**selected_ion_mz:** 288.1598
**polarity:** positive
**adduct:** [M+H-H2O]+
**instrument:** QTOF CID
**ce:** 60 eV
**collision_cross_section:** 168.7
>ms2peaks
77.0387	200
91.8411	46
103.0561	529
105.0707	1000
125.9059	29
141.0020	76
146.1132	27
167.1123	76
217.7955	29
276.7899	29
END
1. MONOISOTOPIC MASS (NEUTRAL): 305.1627
2. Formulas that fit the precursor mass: C10H23N7O2S (-1.0 ppm), C17H23NO4 (+1.2 ppm), C15H20FN5O (-6.9 ppm); 18 CHNOPSFCl formulas within 10 ppm
3. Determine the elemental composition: C17H23NO4
4. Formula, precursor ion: C17H22NO3+
5. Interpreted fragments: 105.0707 C8H9+; 103.0561 C8H7+; 77.0387 C6H5+
6. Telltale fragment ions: 77.0387 = phenyl
7. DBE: 7
8. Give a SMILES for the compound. CN(CC1(O)CCOCC1)C(=O)C1COc2ccccc2C1
